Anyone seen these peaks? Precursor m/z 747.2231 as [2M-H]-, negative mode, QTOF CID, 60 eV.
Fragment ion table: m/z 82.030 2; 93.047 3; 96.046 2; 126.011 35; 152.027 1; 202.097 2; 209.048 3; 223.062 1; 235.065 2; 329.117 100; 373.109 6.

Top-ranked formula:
C18H19ClN4O3
Formula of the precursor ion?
C36H37Cl2N8O6-
Structure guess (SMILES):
O=C(CN1CCN(c2cccc(C(=O)O)n2)CC1)Nc1ccc(Cl)cc1
Compound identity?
6-(4-{[(4-chlorophenyl)carbamoyl]methyl}piperazin-1-yl)pyridine-2-carboxylic acid
